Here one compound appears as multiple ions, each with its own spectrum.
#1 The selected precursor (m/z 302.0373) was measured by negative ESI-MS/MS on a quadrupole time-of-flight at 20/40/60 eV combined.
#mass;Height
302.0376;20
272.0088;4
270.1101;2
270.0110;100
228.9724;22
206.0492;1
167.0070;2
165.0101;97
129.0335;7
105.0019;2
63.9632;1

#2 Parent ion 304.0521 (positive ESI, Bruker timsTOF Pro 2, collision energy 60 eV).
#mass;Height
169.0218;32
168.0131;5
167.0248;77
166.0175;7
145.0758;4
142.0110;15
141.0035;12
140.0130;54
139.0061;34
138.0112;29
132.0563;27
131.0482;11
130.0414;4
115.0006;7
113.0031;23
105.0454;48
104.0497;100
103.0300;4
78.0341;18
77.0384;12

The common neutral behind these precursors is 303.0446 from 302.0373 as [M-H]-, 303.0448 from 304.0521 as [M+H]+.
FORMULA	C11H14ClN3O3S
FRAGMENTS	from the [M-H]- precursor, 270.0110 C10H9ClN3O2S-
SMILES	COC(C)CS(=O)(=O)Nc1cc(Cl)cc2cn[nH]c12
